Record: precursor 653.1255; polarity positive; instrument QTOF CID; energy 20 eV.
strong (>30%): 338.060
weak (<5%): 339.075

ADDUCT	[2M+Na]+
FORMULA	C12H14FN3O4S
